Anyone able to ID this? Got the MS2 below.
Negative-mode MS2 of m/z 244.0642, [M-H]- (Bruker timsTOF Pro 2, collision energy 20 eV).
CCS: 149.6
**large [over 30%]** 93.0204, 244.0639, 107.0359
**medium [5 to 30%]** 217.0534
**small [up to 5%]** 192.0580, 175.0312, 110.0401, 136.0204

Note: [M-H]- assumed; M = 244.0642 + 1.0073 = 245.0715 Da.
Accurate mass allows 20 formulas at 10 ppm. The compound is C11H8FN5O (+0.8 ppm, 10 rings plus double bonds).
Working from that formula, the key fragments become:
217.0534 C10H6FN4O-, loss of hydrogen cyanide (CHN)
107.0359 C4H3N4-, loss of C7H4FNO
93.0204 C3HN4-, loss of C8H6FNO
Fragment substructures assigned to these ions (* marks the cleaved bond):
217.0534 *c1nncn1CC(=O)Nc1ccc(F)cc1
107.0359 *Cn1cnnc1C#N
93.0204 *n1cnnc1C#N
Pretty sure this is N#Cc1nncn1CC(=O)Nc1ccc(F)cc1 - formula checks out as C11H8FN5O.
